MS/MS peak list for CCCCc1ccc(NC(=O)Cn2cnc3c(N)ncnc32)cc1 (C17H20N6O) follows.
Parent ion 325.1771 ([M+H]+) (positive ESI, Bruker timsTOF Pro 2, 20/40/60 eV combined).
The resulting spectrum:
strong: 136.062 [C5H6N5+] 325.178 [C17H21N6O+]
medium: 106.066 [C7H8N+] 119.036 [C5H3N4+] 134.061 [C8H8NO+] 148.062 [C6H6N5+] 162.128 [C11H16N+]
weak: 94.041 118.066 [C8H8N+] 119.074 [C8H9N+] 121.052 [C5H5N4+] 176.058 [C7H6N5O+]
